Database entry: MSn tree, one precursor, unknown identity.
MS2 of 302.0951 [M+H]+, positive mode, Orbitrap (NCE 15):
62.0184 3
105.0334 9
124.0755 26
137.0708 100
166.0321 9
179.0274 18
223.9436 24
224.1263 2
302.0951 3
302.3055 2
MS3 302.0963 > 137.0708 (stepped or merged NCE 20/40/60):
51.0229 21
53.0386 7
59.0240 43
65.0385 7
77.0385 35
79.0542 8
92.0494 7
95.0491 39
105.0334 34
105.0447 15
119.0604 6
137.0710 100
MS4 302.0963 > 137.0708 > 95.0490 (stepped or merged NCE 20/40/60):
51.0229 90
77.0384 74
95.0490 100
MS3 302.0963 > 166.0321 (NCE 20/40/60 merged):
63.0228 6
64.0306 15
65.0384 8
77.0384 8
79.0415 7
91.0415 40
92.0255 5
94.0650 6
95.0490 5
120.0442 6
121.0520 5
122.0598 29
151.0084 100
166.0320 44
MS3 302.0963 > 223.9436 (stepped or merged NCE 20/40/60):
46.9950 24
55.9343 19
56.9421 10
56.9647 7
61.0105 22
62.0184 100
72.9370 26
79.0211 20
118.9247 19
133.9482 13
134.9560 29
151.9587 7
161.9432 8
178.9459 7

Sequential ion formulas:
C15H16N3O2S+ -(C8H7NOS)-> C7H9N2O+ -(CH2N2)-> C6H7O+
C15H16N3O2S+ -(C7H8N2O)-> C8H8NOS+
FORMULA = C15H15N3O2S
SMILES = COc1ccccc1NC(=S)NNC(=O)c1ccccc1
NAME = 2-benzoyl-N-(2-methoxyphenyl)hydrazinecarbothioamide
